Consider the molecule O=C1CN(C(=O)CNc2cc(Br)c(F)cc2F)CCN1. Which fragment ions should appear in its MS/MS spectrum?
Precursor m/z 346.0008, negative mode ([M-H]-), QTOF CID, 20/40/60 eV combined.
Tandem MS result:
High [over 30%]: 78.9187 [Br-]; 239.9467 [C9H4BrFNO-]; 242.9578 [C8H5BrFN2O-]; 245.9369 [C8H3BrF2NO-]; 262.9639 [C8H6BrF2N2O-]; 325.9947 [C12H10BrFN3O2-]. Mid [5 to 30%]: 163.0320; 205.9422 [C6H3BrF2N-].
CCS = 163.9
